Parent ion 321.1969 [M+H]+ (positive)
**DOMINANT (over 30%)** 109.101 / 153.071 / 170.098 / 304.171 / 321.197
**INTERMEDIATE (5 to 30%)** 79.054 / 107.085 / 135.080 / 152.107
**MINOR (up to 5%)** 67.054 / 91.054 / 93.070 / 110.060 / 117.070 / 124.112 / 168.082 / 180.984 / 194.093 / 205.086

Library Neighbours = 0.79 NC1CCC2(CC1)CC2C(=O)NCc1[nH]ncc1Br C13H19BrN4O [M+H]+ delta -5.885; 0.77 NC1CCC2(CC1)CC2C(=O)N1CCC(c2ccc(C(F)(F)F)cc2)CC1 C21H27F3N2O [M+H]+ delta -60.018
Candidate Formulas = C8H23F3N8O2 (+0.1 ppm), C18H25FN2O2 (-1.2 ppm), C15H26F2N2O3 (-4.8 ppm); 11 CHNOPSFCl formulas within 5 ppm
Formula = C18H25FN2O2
Fragments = 304.171 C18H23FNO2+; 170.098 C9H13FNO+; 109.101 C8H13+
Neutral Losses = H3N (ammonia) to 304.171
Smiles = COc1ccc(F)cc1CCNC(=O)C1CC12CCC(N)CC2
Instrument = Orbitrap ID-X
Collision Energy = NCE 20%
